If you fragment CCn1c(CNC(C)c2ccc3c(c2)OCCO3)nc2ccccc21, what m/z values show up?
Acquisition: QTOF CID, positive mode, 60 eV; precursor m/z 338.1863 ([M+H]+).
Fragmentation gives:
dominant (30-100%): 91.0547 [C7H7+] / 163.0760 [C10H11O2+]. intermediate (5-30%): 119.0497 [C8H7O+] / 159.0924 [C10H11N2+] / 107.0497 [C7H7O+] / 117.0703 [C9H9+].
CCS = 173.1
